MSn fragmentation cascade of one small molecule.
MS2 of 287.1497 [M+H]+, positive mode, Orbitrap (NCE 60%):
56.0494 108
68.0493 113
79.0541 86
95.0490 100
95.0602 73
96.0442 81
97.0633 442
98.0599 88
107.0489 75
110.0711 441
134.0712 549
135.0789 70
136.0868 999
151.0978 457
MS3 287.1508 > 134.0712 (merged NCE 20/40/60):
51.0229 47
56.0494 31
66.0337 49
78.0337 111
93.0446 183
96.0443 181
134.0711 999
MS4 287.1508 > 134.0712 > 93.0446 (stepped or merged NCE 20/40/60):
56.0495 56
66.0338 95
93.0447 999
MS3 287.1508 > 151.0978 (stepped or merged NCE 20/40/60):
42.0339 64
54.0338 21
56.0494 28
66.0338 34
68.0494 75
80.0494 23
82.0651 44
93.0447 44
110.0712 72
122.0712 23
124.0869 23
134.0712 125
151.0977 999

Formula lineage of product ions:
C15H19N4O2+ -(C8H11NO2)-> C7H8N3+ -(C2H3N)-> C5H5N2+
C15H19N4O2+ -(C8H8O2)-> C7H11N4+
1. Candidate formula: C15H18N4O2
2. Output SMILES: Cc1nc2n(n1)CC(NC(=O)COc1ccccc1)CC2
